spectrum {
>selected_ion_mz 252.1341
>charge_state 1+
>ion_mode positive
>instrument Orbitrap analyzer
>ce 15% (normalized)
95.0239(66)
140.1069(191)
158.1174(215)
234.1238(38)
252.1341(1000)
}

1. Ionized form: [M+H]+
2. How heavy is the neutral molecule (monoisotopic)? 251.1270
3. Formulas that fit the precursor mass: C10H19F2N3S (+0.2 ppm), C12H17N3O3 (-0.7 ppm), C7H18ClN7O (+2.7 ppm)
4. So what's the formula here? C12H17N3O3
5. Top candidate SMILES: O=C(O)CCC1CCN(C(=O)c2cn[nH]c2)CC1
